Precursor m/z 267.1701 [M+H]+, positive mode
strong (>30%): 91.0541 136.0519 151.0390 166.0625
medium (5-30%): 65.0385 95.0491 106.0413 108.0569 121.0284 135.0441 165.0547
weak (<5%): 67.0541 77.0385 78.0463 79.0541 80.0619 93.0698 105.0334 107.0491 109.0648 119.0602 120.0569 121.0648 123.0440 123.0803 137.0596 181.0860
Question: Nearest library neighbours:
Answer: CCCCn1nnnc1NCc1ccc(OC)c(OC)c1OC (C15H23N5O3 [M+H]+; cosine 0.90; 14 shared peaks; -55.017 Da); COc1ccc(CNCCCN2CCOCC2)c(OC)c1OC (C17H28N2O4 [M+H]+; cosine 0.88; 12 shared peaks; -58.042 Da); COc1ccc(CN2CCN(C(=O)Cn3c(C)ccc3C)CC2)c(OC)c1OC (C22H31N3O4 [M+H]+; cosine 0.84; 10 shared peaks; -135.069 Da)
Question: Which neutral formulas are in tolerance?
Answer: C12H24F2N2S (0.0 ppm), C14H22N2O3 (-0.8 ppm), C9H23ClN6O (+2.4 ppm), C7H22N8OS (-3.4 ppm), C7H19FN8O2 (+5.0 ppm); 6 CHNOPSFCl formulas within 5 ppm
Question: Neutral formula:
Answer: C14H22N2O3
Question: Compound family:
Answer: Phenylmethylamines
Question: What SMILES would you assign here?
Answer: COc1ccc(CN2CCNCC2)c(OC)c1OC
Question: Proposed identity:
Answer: Trimetazidine
Question: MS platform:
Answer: Orbitrap ID-X
Question: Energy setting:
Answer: NCE 60%
